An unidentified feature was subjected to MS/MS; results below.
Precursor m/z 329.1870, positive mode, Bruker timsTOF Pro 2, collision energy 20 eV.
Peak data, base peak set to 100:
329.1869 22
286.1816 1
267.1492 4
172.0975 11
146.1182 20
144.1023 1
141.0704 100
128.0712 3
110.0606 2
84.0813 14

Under [M+H]+, neutral M equals 329.1870 - 1.0073 = 328.1797 Da.
For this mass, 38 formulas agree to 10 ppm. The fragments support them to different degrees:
C10H26FN6O3P +2.8 ppm, 96%
C19H24N2O3 +3.1 ppm, 100%
C10H29N6O2PS -4.0 ppm, 88%
C9H22F2N8O3 +4.4 ppm, 99%
Fragment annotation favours C19H24N2O3, with a +3.1 ppm error and RDBE of 9.
MS2 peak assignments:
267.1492 C17H19N2O+, loss of C2H6O2
172.0975 C8H14NO3+, loss of C11H11N
146.1182 C7H16NO2+, loss of C12H9NO
141.0704 C11H9+, loss of C8H16N2O3
84.0813 C5H10N+, loss of C14H15NO3; tetrahydropyridinium (piperidine type)
Explained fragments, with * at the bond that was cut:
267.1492 *C1CCCN(C(=O)NCc2cccc3ccccc23)C1
172.0975 *C(=O)N1CCCC(OCCO)C1
146.1182 *N1CCCC(OCCO)C1
141.0704 *Cc1cccc2ccccc12
Spectrum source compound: O=C(NCc1cccc2ccccc12)N1CCCC(OCCO)C1, C19H24N2O3.
